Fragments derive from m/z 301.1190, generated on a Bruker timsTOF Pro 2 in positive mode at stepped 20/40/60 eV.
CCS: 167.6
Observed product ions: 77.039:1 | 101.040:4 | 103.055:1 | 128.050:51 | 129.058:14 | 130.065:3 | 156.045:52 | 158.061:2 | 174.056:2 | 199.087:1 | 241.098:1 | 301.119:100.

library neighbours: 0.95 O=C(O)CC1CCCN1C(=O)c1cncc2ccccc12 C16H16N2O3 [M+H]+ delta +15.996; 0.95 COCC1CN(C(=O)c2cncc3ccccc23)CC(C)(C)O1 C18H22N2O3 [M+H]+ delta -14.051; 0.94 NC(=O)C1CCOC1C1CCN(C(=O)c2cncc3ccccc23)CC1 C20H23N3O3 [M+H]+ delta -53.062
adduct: [M+H]+
candidate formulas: C9H13F5N6 (-1.5 ppm), C16H16N2O4 (+2.4 ppm), C12H23F2O2PS (-2.4 ppm), C19H15F3 (-2.9 ppm); 42 CHNOPSFCl formulas within 10 ppm
formula: C16H16N2O4
groups: carboxylic acid, amide, benzene ring, pyridine, morpholine
smiles: O=C(O)CC1COCCN1C(=O)c1cncc2ccccc12
